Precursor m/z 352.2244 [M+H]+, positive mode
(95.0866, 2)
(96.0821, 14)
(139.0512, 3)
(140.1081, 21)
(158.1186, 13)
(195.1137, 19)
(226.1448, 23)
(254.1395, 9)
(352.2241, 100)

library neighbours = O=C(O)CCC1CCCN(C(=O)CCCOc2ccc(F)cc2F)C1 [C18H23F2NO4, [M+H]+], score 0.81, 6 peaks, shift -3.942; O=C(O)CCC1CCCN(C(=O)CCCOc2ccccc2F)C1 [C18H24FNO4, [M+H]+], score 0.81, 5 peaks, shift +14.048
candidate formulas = C16H34FN3S2 (-2.0 ppm), C18H35ClFNS (+2.4 ppm), C16H26FN7O (-3.3 ppm), C18H29N3O4 (+3.8 ppm); 26 CHNOPSFCl formulas within 10 ppm
formula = C18H29N3O4
fragments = 226.1448 C12H20NO3+, 195.1137 C10H15N2O2+, 158.1186 C8H16NO2+, 140.1081 C8H14NO+, 96.0821 C6H10N+
rdbe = 6
name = 3-{1-[4-(3-tert-butyl-1,2,4-oxadiazol-5-yl)butanoyl]piperidin-3-yl}propanoic acid
smiles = CC(C)(C)c1noc(CCCC(=O)N2CCCC(CCC(=O)O)C2)n1
instrument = Bruker timsTOF Pro 2
collision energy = stepped 20/40/60 eV
ccs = 188.4
